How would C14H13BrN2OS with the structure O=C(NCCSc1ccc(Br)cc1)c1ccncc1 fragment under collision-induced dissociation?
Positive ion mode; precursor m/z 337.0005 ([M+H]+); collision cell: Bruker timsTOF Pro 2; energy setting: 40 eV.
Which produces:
79.042 23 C5H5N+
80.050 5 C5H6N+
93.058 100
106.065 18
107.037 6 C6H5NO+
107.073 15
121.077 12 C7H9N2+
123.055 15 C6H7N2O+
149.072 7 C8H9N2O+
186.921 4 C6H4BrS+
337.000 4 C14H14BrN2OS+
CCS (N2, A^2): 164.0
